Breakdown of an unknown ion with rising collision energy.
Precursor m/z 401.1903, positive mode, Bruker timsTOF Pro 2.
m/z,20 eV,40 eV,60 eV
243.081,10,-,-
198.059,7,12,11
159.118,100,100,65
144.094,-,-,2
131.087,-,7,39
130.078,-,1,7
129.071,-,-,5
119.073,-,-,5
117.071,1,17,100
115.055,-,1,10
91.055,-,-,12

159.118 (C12H15+) rules the low-energy spectrum, and 117.071 (C9H9+) rules the high-energy one.
Adduct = [M+H]+
Formula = C22H28N2O3S
Smiles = Cc1ccc(S(C)(=O)=O)cc1NCC(=O)NC(C)c1ccc2c(c1)CCCC2
